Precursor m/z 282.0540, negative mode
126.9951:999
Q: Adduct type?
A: [M-H]-
Q: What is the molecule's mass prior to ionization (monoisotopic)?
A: 283.0611
Q: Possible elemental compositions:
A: C13H14ClNO4 (+0.5 ppm), C14H9F4NO (-2.7 ppm), C7H6F5N7 (+2.8 ppm), C12H11F2N3OS (+7.7 ppm), C10H13F3NO3P (+9.8 ppm); 37 CHNOPSFCl formulas within 10 ppm
Q: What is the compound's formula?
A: C13H14ClNO4
Q: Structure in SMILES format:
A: O=C(O)C1CCCN1C(=O)COc1ccccc1Cl
Q: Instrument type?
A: Bruker timsTOF Pro 2
Q: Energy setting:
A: stepped 20/40/60 eV
Q: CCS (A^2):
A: 234.2
